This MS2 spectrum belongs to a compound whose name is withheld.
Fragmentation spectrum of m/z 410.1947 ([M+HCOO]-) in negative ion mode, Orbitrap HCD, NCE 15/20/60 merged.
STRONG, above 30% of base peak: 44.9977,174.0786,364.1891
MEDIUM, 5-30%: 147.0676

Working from [M+HCOO]-: M = 410.1947 - 44.9982 = 365.1965 Da.
How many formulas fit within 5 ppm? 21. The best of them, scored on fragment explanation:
C19H23N7O +0.2 ppm, 100%
C16H24FN7O2 -2.9 ppm, 100%
C14H23F4N7 +3.8 ppm, 79%
C17H28N5O2P -4.3 ppm, 100%
Candidate C19H23N7O preferred (+0.2 ppm, RDBE 12); candidates such as C16H24FN7O2 achieve the same coverage only with more heteroatom kinds.
Assigned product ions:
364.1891 C19H22N7O-, loss of formic acid from the adduct (CH2O2)
174.0786 C8H8N5-, loss of C12H16N2O3
147.0676 C7H7N4-, loss of C13H17N3O3
The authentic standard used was N,N-DIMETHYL-4-(4-{5-METHYL-[1,2,4]TRIAZOLO[4,3-A]PYRIMIDIN-7-YL}PIPERAZINE-1-CARBONYL)ANILINE, C19H23N7O, SMILES Cc1cc(N2CCN(C(=O)c3ccc(N(C)C)cc3)CC2)nc2nncn12.
